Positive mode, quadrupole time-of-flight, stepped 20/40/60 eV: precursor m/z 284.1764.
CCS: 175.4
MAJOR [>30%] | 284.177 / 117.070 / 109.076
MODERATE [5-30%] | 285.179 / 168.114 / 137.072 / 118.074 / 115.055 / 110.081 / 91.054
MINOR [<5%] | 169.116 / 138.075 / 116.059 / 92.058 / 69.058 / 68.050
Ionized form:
[M+H]+
Formula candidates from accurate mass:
C17H21N3O (+2.3 ppm), C15H26NO2P (-3.5 ppm), C9H25N5O3S (+4.6 ppm), C13H27ClFNO2 (-8.2 ppm); 14 CHNOPSFCl formulas within 10 ppm
Neutral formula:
C17H21N3O
Best-matching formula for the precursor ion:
C17H22N3O+
Formula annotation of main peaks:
168.114 C8H14N3O+, 137.072 C7H9N2O+, 117.070 C9H9+, 115.055 C9H7+, 109.076 C6H9N2+
Diagnostic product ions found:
91.054 = benzyl/tropylium
Structure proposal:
Cc1n[nH]c(C)c1CC(=O)N(C)C1CCc2ccccc21
